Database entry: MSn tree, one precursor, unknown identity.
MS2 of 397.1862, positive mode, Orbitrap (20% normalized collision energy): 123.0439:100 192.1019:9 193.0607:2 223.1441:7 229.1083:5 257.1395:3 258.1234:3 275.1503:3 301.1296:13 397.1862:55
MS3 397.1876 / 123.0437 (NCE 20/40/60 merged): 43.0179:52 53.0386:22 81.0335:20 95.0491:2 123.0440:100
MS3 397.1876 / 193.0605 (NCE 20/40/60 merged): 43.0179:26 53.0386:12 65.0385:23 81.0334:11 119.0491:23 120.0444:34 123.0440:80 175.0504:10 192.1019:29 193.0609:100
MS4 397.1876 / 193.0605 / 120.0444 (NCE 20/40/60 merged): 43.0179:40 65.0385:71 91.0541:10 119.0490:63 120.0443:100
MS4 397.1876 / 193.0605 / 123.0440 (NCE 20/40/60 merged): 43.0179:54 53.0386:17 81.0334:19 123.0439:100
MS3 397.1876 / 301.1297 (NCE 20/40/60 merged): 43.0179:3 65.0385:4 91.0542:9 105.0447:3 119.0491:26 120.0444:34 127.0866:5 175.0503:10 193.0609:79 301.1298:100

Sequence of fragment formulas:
C21H25N4O4+, minus C14H18N4O2 gives C7H7O2+
C21H25N4O4+, minus C6H8O gives C15H17N4O3+
Q: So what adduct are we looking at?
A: [M+H]+
Q: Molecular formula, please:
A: C21H24N4O4
Q: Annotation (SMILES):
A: Cc1ccc(-c2cc(C(=O)N(C)C3CCN(C(=O)c4cc(C)oc4C)C3)[nH]n2)o1
